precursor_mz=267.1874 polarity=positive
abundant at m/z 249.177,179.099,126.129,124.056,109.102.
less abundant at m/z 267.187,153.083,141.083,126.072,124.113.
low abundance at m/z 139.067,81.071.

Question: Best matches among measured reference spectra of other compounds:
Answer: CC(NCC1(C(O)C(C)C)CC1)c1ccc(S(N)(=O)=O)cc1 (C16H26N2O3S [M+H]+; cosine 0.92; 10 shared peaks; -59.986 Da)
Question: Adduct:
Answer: [M+H]+
Question: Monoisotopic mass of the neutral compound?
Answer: 266.1794
Question: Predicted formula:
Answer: C15H23FN2O
Question: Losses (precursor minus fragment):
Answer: H2O (water) to 249.177
Question: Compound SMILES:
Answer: CC(NCC1(C(O)C(C)C)CC1)c1cncc(F)c1
Question: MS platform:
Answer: Bruker timsTOF Pro 2
Question: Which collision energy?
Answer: 20 eV
Question: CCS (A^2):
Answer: 164.3
